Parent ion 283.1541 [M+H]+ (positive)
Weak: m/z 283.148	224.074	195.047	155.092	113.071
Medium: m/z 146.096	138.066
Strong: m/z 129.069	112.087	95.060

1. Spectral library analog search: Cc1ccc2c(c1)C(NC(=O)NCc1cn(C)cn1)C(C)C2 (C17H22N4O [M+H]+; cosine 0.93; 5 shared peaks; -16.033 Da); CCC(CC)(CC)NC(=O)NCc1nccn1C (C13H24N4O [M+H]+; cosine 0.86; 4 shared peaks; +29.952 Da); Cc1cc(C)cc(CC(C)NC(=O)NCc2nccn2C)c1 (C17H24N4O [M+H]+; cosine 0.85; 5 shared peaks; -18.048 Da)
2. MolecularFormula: C16H18N4O
3. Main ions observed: 155.092 C6H11N4O+, 146.096 C10H12N+, 138.066 C6H8N3O+, 129.069 C10H9+, 112.087 C5H10N3+, 95.060 C5H7N2+
4. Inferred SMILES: Cn1ccc(CNC(=O)N2C3CCC2c2ccccc23)n1
5. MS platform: Orbitrap ID-X
6. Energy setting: NCE 20%
